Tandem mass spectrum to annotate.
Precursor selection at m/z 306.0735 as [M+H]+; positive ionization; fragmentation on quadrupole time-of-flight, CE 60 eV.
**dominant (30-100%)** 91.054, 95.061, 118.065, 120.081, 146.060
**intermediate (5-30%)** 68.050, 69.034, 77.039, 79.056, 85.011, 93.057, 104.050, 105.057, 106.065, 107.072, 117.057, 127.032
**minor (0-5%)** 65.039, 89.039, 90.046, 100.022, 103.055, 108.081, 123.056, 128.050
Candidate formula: C14H15N3OS2. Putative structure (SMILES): CN(C(=O)CSc1nnc(C2CC2)s1)c1ccccc1.
